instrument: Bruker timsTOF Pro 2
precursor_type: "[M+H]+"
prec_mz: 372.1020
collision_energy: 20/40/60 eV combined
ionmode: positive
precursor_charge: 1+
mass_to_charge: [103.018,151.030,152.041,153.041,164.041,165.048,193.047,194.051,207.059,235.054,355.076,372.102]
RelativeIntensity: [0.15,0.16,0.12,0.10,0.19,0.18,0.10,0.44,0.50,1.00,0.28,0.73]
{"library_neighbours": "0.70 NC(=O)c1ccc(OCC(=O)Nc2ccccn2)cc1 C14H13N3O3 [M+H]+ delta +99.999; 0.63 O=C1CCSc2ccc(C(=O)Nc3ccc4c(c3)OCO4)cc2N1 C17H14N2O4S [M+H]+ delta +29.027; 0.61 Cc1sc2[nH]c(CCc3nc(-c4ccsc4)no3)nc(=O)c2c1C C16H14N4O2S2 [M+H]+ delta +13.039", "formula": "C18H17N3O4S", "groups": "amide, benzene ring, furan, thiazole", "smiles": "Cc1cc(-c2csc(NC(=O)COc3ccc(C(N)=O)cc3)n2)c(C)o1"}
